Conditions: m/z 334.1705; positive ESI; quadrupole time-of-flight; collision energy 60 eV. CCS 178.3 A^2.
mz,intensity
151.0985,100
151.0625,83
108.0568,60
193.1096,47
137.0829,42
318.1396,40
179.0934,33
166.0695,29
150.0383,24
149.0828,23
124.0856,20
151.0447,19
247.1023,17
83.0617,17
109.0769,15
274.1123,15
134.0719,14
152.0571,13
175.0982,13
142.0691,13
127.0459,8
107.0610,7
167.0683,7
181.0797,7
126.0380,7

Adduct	[M+H]+
Formula	C16H23N5OS
Name	4-[2-(4-tert-butyl-1,3-thiazol-2-yl)morpholin-4-yl]-6-methylpyrimidin-2-amine
Smiles	Cc1cc(N2CCOC(c3nc(C(C)(C)C)cs3)C2)nc(N)n1
